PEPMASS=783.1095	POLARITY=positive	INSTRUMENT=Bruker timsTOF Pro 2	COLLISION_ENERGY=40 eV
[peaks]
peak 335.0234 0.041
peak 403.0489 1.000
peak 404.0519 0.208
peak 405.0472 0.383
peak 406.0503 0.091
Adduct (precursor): [2M+Na]+
Top-ranked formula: C17H17ClN2O4S
Give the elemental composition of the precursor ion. C34H34Cl2N4NaO8S2+
Rings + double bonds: 10
